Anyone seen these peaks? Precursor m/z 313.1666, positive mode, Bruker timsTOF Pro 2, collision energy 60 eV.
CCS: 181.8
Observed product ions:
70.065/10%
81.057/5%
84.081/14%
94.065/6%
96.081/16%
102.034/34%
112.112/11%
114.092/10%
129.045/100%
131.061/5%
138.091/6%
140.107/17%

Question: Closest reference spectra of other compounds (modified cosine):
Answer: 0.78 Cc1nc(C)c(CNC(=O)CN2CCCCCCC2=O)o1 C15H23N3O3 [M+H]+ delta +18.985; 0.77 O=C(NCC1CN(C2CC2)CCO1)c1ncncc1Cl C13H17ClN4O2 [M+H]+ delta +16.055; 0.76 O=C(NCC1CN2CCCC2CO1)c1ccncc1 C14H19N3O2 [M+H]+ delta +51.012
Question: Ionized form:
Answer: [M+H]+
Question: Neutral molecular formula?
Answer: C17H20N4O2
Question: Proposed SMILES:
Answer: O=C(NCC1CN2CCCC2CO1)c1cnc2ccccc2n1
